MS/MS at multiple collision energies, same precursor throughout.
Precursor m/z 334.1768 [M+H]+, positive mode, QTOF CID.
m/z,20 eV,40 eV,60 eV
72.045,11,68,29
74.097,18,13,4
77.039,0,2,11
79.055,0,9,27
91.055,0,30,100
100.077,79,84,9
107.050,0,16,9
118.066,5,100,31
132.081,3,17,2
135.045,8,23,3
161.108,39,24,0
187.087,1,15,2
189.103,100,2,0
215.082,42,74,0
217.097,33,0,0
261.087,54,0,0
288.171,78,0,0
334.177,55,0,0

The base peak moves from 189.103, C11H13N2O+, at the lowest energy to 91.055, C7H7+, at the highest.
- What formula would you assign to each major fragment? 288.171 C16H22N3O2+; 261.087 C13H13N2O4+; 217.097 C12H13N2O2+; 215.082 C12H11N2O2+; 189.103 C11H13N2O+; 187.087 C11H11N2O+; 161.108 C10H13N2+; 135.045 C8H7O2+
- Suggest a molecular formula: C17H23N3O4
- SMILES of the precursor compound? CCN(CC)C(=O)NC1CCN(C(C(=O)O)c2ccccc2)C1=O
